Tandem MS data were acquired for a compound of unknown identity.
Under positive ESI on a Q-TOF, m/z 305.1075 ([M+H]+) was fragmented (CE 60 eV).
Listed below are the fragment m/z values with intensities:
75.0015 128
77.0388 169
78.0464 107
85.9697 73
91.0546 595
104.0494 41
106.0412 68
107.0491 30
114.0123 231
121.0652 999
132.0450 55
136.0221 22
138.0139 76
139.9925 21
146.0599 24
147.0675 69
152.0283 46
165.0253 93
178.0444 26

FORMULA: C14H16N4O2S
GROUPS: methoxy; urea; benzene ring
SMILES: C=CCNC(=O)Nc1nnc(Cc2cccc(OC)c2)s1
